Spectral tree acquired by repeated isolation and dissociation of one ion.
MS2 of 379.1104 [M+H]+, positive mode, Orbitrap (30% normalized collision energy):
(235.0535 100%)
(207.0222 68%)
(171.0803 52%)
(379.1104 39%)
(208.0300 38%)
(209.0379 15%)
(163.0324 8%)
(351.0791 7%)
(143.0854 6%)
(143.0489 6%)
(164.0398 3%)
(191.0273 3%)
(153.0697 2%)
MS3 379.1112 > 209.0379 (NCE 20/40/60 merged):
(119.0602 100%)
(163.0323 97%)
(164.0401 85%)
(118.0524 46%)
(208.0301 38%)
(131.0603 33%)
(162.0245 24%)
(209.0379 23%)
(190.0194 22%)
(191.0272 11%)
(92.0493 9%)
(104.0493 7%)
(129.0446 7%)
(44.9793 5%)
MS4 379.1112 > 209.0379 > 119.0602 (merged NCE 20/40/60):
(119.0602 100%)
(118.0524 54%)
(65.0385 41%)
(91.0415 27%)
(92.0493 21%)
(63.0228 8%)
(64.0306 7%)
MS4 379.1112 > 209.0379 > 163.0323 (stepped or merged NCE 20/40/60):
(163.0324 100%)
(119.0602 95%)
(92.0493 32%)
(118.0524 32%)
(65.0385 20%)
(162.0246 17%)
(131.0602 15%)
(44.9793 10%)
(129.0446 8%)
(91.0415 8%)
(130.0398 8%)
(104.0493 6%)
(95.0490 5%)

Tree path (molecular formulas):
C21H19N2O3S+ -(C12H10O)-> C9H9N2O2S+ -(C2H2O2S)-> C7H7N2+
C21H19N2O3S+ -(C12H10O)-> C9H9N2O2S+ -(CH2O2)-> C8H7N2S+
{"formula": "C21H18N2O3S", "smiles": "c1(OCCSc2nc3ccccc3n2CC(=O)O)cccc2ccccc12"}
